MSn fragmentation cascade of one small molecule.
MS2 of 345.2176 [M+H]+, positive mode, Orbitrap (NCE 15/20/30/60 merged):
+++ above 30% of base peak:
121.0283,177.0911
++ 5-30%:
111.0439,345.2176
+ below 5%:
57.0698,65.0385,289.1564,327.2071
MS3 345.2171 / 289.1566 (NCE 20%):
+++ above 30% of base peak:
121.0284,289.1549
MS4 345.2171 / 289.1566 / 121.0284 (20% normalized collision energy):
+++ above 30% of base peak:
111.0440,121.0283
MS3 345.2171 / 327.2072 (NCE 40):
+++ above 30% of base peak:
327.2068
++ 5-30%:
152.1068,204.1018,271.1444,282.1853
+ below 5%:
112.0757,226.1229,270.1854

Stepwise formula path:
C20H29N2O3+, minus C4H8 gives C16H21N2O3+, minus C9H16N2O gives C7H5O2+
C20H29N2O3+, minus H2O gives C20H27N2O2+
{"formula": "C20H28N2O3", "smiles": "N1CC(C2CCCCN2C(=O)c2cccc(OCC(C)C)c2)CC1=O"}
